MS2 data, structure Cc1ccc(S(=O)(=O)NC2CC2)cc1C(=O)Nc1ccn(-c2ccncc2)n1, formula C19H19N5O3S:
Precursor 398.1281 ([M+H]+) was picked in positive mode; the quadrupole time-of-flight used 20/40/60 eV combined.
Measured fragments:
398.1292 = 100, 380.1181 = 4, 325.0763 = 3, 293.1043 = 4, 278.1164 = 54, 277.1082 = 10, 275.0928 = 6, 263.0931 = 6, 260.1065 = 5, 250.0980 = 4, 249.1133 = 4, 238.0531 = 6, 187.0616 = 7, 183.0878 = 3, 160.0743 = 9, 119.0517 = 6, 118.0418 = 12, 91.0541 = 3, 90.0467 = 6, 79.0422 = 4
Ion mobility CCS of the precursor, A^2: 193.3
